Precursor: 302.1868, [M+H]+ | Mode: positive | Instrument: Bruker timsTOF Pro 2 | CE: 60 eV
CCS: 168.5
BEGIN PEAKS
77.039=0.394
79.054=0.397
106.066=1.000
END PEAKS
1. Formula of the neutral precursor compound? C17H23N3O2
2. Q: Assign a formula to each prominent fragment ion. 106.066 C7H8N+; 79.054 C6H7+; 77.039 C6H5+
3. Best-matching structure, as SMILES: Cc1cnc(C(=O)N2CCCC(N3CCCC3=O)C2)c(C)c1
